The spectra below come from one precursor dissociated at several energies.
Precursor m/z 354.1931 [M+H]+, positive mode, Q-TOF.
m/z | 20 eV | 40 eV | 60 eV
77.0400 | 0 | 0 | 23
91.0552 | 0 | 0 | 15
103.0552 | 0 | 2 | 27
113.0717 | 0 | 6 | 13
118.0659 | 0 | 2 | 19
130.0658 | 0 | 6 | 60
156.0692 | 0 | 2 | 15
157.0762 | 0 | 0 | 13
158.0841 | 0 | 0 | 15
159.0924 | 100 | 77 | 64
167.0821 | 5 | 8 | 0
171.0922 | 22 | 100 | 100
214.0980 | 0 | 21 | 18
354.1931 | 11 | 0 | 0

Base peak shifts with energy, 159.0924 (C10H11N2+) first, then 171.0922 (C11H11N2+) at the top of the ramp.
{"formula": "C19H23N5O2", "smiles": "Cc1nn(-c2ccccc2)cc1CNC(=O)N1CCC2(CNC(=O)C2)C1"}
